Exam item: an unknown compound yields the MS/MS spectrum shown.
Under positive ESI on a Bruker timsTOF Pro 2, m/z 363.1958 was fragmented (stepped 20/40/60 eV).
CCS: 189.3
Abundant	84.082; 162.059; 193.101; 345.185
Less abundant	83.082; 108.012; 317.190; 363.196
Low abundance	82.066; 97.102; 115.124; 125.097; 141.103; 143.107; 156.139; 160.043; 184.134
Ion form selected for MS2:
[M+H]+
Label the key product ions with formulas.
345.185 C16H29N2O4S+, 162.059 C6H12NO2S+, 84.082 C5H10N+
m/z 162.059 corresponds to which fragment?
C6H12NO2S+
So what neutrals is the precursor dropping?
H2O (water) to 345.185
Formula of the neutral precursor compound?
C16H30N2O5S
Identify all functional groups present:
carboxylic acid, amide, sulfonamide, piperidine
Structure, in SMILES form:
CC(C)CC(C)(CC(=O)O)C(=O)N(C)C1CCN(S(C)(=O)=O)CC1
What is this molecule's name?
3-[(1-methanesulfonylpiperidin-4-yl)(methyl)carbamoyl]-3,5-dimethylhexanoic acid
